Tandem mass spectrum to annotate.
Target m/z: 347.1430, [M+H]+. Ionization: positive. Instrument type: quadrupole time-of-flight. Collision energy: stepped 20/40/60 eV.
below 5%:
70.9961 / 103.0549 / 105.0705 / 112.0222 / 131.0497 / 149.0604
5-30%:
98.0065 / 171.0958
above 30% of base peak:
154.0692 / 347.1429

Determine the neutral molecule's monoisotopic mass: 346.1351. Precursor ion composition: C18H23N2O3S+. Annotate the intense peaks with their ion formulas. 171.0958 C8H15N2S+; 154.0692 C8H12NS+; 98.0065 C4H4NS+. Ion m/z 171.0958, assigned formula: C8H15N2S+. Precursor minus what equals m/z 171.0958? C10H8O3. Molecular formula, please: C18H22N2O3S. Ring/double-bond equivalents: 9. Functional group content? carboxylic acid; amide; benzene ring; thiazole. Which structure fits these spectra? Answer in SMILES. CC(C)(C)c1nc(CNC(=O)CCc2ccc(C(=O)O)cc2)cs1.
